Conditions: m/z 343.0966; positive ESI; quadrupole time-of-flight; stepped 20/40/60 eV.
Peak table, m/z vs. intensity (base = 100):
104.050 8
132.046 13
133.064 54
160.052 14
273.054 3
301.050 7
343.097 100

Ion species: [M+H]+
Q: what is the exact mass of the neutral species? 342.0884
Looking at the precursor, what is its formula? C17H16ClN4O2+
Major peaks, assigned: 301.050 C14H10ClN4O2+; 133.064 C9H9O+; 132.046 C8H6NO+; 104.050 C7H6N+
Fragment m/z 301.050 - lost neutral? C3H6
Deduce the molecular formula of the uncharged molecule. C17H15ClN4O2
Which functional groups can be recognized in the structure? amide, benzene ring, aryl chloride
Predicted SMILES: CC1CN(C(=O)c2ccc3c(c2)nnn3C)c2cccc(Cl)c2O1
